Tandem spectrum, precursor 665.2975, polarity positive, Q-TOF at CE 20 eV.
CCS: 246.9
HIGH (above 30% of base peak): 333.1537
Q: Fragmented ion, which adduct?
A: [2M+H]+
Q: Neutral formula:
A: C17H18F2N4O
Q: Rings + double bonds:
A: 10
